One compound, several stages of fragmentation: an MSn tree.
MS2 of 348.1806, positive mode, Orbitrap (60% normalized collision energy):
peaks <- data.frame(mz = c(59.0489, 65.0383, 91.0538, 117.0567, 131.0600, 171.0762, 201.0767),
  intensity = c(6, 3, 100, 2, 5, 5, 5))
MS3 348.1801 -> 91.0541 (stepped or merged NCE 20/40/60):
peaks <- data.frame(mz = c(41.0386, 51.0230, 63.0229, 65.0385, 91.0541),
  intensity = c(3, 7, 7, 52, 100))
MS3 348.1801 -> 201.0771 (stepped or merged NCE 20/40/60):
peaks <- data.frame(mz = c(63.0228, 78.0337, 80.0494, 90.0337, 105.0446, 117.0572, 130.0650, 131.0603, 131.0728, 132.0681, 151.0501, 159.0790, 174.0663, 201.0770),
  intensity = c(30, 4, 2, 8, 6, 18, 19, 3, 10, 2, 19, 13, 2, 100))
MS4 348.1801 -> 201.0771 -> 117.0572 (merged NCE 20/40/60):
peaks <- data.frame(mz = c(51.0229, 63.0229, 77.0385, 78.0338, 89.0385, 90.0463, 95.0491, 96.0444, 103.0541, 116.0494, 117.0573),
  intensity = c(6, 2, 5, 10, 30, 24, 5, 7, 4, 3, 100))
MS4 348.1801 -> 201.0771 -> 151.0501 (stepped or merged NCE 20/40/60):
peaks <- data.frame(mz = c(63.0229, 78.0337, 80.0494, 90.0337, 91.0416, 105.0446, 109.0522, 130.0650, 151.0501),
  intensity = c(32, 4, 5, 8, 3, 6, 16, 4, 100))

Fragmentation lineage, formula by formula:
C20H22N5O+ -(C13H15N5O)-> C7H7+
C20H22N5O+ -(C10H13N)-> C10H9N4O+ -(C2H2N3O)-> C8H7N+
Name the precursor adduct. [M+H]+
What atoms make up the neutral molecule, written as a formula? C20H21N5O
Proposed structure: O=C(NCc1ccnc(-n2cccn2)c1)N(Cc1ccccc1)C1CC1
